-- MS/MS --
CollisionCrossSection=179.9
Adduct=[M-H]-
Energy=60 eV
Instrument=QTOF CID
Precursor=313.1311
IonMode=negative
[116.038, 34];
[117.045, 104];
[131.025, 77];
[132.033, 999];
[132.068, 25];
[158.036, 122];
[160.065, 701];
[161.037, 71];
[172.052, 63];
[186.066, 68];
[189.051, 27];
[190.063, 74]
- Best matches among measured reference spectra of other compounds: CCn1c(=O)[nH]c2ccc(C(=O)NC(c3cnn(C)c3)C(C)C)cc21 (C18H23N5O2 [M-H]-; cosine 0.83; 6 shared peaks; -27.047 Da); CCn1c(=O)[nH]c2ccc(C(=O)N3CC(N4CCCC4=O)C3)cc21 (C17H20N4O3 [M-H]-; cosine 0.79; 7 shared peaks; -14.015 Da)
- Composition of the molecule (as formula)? C16H18N4O3
- Give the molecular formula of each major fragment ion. 190.063 C9H8N3O2-, 186.066 C10H8N3O-, 161.037 C8H5N2O2-, 160.065 C9H8N2O-, 158.036 C8H4N3O-, 132.033 C7H4N2O-, 131.025 C7H3N2O-, 117.045 C7H5N2-
- The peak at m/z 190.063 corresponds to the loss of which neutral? C7H9NO
- Inferred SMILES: CCn1c(=O)[nH]c2ccc(C(=O)N3CC(=O)N(C)C4CC43)cc21
